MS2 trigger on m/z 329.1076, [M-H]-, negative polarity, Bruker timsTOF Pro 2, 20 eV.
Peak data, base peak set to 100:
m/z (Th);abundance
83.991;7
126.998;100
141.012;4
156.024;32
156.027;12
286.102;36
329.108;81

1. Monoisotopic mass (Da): 330.1150
2. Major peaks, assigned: 286.102 C15H16N3OS-; 156.024 C5H6N3OS-; 141.012 C5H5N2OS-; 126.998 C4H3N2OS-; 83.991 C3H2NS-
3. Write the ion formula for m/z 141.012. C5H5N2OS-
4. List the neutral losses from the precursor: CHNO (isocyanic acid) to 286.102
5. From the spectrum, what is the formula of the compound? C16H18N4O2S
6. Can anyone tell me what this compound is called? 2-[({[(1R)-1,2,3,4-tetrahydronaphthalen-1-yl]carbamoyl}amino)methyl]-1,3-thiazole-4-carboxamide
7. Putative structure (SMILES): NC(=O)c1csc(CNC(=O)NC2CCCc3ccccc32)n1
